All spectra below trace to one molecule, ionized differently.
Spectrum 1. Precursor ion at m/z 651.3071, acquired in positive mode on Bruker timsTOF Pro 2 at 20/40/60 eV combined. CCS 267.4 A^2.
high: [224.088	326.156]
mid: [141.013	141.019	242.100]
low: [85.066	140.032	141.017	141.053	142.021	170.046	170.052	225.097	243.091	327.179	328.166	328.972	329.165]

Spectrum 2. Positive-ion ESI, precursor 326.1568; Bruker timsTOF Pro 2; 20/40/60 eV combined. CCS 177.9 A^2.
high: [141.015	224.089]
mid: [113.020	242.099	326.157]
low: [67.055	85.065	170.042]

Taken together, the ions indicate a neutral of 325.1499 from 651.3071 as [2M+H]+; 325.1495 from 326.1568 as [M+H]+.
formula: C17H21F2NO3
fragments: from the [2M+H]+ precursor, 326.156 C17H22F2NO3+; 224.088 C12H12F2NO+
smiles: O=C(c1cccc(F)c1F)N1CCC(OC2CCOCC2)CC1
